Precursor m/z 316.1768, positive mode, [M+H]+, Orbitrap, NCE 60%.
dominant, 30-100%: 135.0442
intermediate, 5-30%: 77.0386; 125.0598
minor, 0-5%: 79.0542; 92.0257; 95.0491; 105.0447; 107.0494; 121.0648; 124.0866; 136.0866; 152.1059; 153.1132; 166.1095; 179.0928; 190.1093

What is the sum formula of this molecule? C16H21N5O2
Canonical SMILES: N(C)(C)c1nc(N(C)C)ncc1NC(=O)c1ccc(OC)cc1
